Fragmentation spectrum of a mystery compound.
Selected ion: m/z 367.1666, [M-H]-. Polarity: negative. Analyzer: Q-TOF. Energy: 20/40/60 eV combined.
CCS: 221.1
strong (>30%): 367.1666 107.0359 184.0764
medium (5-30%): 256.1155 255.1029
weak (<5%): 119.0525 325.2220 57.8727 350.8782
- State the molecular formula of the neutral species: C21H24N2O4
- Which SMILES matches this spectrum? CC(NC(=O)C1CCOCC1)C(=O)Nc1ccc(Oc2ccccc2)cc1
